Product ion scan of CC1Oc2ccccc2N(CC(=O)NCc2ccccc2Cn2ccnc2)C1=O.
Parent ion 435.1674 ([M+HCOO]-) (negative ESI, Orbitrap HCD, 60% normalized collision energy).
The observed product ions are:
peak_mz      Int.
-------------------------
41.9981      0.33
44.9977      0.54
67.0297      1.00
118.0294     0.18
120.0450     0.53
130.0657     0.31
144.0450     0.20
162.0555     0.99
